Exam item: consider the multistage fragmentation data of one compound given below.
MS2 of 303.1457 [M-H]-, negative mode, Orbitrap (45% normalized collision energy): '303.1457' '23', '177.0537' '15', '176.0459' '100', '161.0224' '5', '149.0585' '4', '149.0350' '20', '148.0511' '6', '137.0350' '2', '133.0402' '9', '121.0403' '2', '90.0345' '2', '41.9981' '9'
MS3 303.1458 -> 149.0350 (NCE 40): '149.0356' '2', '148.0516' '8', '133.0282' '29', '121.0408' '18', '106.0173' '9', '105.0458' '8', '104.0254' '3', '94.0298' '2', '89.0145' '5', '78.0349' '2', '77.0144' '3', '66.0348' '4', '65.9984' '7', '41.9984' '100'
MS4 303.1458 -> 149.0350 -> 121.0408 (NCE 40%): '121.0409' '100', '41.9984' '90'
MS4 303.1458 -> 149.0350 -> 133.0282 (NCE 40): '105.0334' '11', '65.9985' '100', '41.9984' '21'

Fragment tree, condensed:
C15H19N4O3- -(C8H14N2O)-> C7H5N2O2- -(CO)-> C6H5N2O-
{"formula": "C15H20N4O3", "smiles": "CC1CCN(C(=O)C(=O)N2CCc3c(nc[nH]c3=O)C2)CC1"}
